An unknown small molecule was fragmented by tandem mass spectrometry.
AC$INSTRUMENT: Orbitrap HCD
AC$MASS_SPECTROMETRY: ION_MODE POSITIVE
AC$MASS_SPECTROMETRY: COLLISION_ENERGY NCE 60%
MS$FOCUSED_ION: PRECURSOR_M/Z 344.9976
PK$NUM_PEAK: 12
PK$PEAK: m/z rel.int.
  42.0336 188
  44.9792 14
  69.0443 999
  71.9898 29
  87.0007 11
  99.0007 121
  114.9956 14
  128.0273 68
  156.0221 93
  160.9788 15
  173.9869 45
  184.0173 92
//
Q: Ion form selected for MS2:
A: [M+H]+
Q: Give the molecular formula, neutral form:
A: C12H10Cl2N4O2S
Q: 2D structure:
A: Cc1n[nH]c(SCC(=O)Nc2c(Cl)cccc2Cl)nc1=O
